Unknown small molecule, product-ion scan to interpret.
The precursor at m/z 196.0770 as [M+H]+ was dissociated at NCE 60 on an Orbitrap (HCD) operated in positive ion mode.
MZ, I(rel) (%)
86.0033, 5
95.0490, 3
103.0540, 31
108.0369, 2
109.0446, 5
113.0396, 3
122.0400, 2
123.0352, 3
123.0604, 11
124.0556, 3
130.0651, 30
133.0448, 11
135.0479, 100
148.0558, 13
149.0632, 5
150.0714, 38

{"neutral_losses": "CH2O2 (formic acid (or H2O + CO)) to 150.0714", "formula": "C10H10FNO2", "name": "6-fluoro-1,2,3,4-tetrahydroquinoline-3-carboxylic acid", "smiles": "Fc1ccc2c(c1)CC(C(=O)O)CN2"}
